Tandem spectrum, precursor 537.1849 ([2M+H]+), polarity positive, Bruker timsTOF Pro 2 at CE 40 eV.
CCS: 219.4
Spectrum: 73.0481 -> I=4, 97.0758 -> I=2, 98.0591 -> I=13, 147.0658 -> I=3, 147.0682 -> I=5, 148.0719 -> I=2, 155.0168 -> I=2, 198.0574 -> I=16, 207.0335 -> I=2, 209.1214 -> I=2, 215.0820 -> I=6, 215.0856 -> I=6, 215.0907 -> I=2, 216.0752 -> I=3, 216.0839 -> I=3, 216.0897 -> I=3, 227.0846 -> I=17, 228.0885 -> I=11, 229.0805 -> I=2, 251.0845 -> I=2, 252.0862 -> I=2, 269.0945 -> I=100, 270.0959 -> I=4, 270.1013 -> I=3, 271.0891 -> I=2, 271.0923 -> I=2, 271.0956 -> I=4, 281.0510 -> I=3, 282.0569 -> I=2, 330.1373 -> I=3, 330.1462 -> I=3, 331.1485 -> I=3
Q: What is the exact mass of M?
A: 268.0882
Q: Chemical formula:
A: C12H16N2O3S
Q: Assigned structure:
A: Cc1ccc(S(=O)(=O)N2CCNC(=O)CC2)cc1
